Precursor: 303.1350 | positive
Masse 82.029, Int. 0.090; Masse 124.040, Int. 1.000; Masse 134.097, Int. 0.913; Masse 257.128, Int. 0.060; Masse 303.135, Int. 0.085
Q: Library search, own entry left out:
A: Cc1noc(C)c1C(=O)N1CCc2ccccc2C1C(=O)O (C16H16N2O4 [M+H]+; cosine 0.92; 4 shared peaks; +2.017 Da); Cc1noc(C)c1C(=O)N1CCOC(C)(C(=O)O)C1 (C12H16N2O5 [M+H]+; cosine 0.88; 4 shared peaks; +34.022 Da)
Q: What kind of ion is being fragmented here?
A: [M+H]+
Q: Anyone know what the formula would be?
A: C16H18N2O4
Q: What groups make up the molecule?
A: carboxylic acid, amide, benzene ring
Q: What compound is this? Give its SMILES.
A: c1ccccc1CC(C(=O)O)N(C)C(=O)c1c(C)noc1C
Q: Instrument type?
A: Bruker timsTOF Pro 2
Q: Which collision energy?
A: 20 eV
Q: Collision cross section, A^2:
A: 165.1
